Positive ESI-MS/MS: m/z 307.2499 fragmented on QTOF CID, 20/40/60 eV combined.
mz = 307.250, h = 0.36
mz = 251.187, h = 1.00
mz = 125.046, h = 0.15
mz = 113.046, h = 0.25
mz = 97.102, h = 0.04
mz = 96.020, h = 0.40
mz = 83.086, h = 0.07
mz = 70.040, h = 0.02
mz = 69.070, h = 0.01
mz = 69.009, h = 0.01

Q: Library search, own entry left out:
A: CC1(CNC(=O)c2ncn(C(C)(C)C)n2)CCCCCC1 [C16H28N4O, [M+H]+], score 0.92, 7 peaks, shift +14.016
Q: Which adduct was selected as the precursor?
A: [M+H]+
Q: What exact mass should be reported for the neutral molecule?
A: 306.2420
Q: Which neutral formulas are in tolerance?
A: C17H30N4O (+2.2 ppm), C15H35N2O2P (-3.2 ppm), C16H35ClN2O (-3.8 ppm); 7 CHNOPSFCl formulas within 10 ppm
Q: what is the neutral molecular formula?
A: C17H30N4O
Q: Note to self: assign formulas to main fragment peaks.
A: 251.187 C13H23N4O+; 125.046 C4H5N4O+; 97.102 C7H13+; 96.020 C3H2N3O+; 83.086 C6H11+
Q: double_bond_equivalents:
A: 5
Q: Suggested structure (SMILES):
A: CCCC1(CCC)CCCN1C(=O)c1ncn(C(C)(C)C)n1
